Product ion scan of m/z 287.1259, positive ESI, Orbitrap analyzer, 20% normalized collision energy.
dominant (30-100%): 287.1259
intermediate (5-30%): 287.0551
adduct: [M+Na]+
neutral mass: 264.1362
candidate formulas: C8H20N6O2S (-0.6 ppm), C15H20O4 (+2.0 ppm), C12H21FO5 (-2.4 ppm), C8H17F5N4 (-2.5 ppm), C13H22F2OS (+2.8 ppm); 6 CHNOPSFCl formulas within 5 ppm
formula: C15H20O4
